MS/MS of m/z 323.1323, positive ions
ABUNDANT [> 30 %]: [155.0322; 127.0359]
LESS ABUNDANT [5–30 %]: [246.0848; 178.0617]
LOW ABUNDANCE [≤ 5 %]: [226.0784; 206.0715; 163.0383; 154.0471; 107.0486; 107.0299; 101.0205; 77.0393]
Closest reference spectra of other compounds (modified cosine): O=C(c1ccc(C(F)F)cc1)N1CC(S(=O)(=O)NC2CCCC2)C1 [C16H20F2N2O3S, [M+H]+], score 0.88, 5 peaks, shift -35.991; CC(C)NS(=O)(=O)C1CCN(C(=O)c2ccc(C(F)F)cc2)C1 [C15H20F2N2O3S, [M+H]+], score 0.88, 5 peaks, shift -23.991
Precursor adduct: [M+H]+
Possible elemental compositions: C15H16F2N4O2 (+2.8 ppm), C13H22O9 (-4.2 ppm), C16H25Cl2FO (-5.0 ppm); 50 CHNOPSFCl formulas within 10 ppm
Write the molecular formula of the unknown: C15H16F2N4O2
Note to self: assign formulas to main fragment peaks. 246.0848 C13H10F2N3+, 178.0617 C8H8N3O2+, 155.0322 C8H5F2O+, 127.0359 C7H5F2+
Deduced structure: CC(C)c1n[nH]c(C(N)=O)c1NC(=O)c1cccc(C(F)F)c1
Instrument: Bruker timsTOF Pro 2
Energy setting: 60 eV
Collision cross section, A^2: 173.0
